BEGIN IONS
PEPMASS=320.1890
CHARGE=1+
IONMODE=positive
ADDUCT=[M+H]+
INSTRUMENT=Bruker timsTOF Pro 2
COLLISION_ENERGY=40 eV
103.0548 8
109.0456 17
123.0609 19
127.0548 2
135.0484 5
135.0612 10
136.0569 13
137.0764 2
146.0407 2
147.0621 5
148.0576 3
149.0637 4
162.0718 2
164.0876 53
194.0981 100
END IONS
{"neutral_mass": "319.1808", "precursor_ion": "C16H23FN5O+", "fragments": "194.0981 C11H13FNO+; 164.0876 C10H11FN+; 136.0569 C8H7FN+; 123.0609 C8H8F+; 109.0456 C7H6F+", "diagnostic_ions": "109.0456 = fluorobenzyl", "formula": "C16H22FN5O", "rdbe": "8", "groups": "tertiary amine; benzene ring; morpholine; aryl fluoride", "smiles": "CCCCn1nnnc1CN1CCOC(c2ccc(F)cc2)C1"}
